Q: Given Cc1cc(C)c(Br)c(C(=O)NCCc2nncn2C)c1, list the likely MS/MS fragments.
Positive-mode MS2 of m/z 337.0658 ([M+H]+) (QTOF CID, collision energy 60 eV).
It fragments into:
69.0451: 3
77.0396: 6
78.0469: 29
82.0402: 2
103.0548: 34
104.0627: 100
110.0720: 44
182.9810: 22
210.9750: 6
CCS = 170.7
